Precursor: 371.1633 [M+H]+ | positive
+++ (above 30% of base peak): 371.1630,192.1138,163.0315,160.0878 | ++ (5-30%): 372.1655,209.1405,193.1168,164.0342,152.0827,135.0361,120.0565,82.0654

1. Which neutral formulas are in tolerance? C23H24F2S (-1.8 ppm), C18H19FN6O2 (+1.8 ppm), C18H27FN2OS2 (+3.1 ppm), C15H23ClF4N4 (+3.5 ppm), C15H29ClFN2O3P (-7.6 ppm); 83 CHNOPSFCl formulas within 10 ppm
2. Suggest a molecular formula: C18H19FN6O2
3. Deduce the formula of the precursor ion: C18H20FN6O2+
4. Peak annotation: 163.0315 C8H4FN2O+, 135.0361 C7H4FN2+, 82.0654 C5H8N+
5. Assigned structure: COC1CC(CNC(=O)c2cc(F)cc3[nH]cnc23)N(c2ccncn2)C1
6. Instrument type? Bruker timsTOF Pro 2
7. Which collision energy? 20/40/60 eV combined
8. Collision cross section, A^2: 186.8
